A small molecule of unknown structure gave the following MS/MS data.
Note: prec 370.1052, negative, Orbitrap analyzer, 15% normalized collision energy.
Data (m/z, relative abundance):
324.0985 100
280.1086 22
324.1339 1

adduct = [M+HCOO]-
neutral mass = 325.1063
precursor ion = C18H16N3O6-
fragments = 324.0985 C17H14N3O4-, 280.1086 C16H14N3O2-
formula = C17H15N3O4
rdbe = 12
groups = carboxylic acid, amide, benzene ring, furan, pyrazole
smiles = Cc1ccc(CC(=O)Nc2cccc(-n3ccc(C(=O)O)n3)c2)o1
